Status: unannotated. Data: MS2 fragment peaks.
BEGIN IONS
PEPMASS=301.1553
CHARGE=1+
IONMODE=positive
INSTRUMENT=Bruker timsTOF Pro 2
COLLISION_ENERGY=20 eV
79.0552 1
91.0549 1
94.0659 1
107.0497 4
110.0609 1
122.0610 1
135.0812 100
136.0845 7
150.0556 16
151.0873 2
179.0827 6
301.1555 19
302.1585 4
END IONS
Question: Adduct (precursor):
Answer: [M+H]+
Question: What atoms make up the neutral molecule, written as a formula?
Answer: C17H20N2O3
Question: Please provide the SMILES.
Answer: CCOc1cccc(CNC(=O)C2(c3cc(C)no3)CC2)c1
